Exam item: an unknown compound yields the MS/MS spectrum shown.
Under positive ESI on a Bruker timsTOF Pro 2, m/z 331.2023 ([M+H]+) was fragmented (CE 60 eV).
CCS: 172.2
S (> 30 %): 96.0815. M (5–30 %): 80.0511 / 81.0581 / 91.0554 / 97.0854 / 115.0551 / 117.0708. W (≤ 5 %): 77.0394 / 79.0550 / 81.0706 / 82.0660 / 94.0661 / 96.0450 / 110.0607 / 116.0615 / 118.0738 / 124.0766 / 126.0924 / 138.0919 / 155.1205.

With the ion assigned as [M+H]+, the free molecule has mass 331.2023 - 1.0073 = 330.1950.
25 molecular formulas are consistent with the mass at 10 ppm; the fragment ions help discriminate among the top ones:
C19H26N2O3 +2.1 ppm, 85%
C13H27N6O2P +5.2 ppm, 80%
C17H23FN6 -5.4 ppm, 80%
C12H23FN8O2 +6.7 ppm, 79%
C14H24F2N6O -8.9 ppm, 79%
C17H23FN6 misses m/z 124.0766; C19H26N2O3 gets it as C7H10NO+.
Most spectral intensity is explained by C19H26N2O3; it sits at +2.1 ppm with RDBE 8.
Interpretation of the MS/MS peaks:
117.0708 C9H9+, loss of C10H18N2O3
115.0551 C9H7+, loss of C10H20N2O3
96.0815 C6H10N+, loss of C13H17NO3
91.0554 C7H7+, loss of C12H20N2O3; benzyl/tropylium
80.0511 C5H6N+, loss of C14H21NO3
Structural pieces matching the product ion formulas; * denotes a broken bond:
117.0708 *CC=Cc1ccccc1
115.0551 *CC=Cc1ccccc1
Hence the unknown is CNC(=O)CC1(O)CCCN(C(=O)CCC=Cc2ccccc2)C1, corresponding to C19H26N2O3.
Stereoisomers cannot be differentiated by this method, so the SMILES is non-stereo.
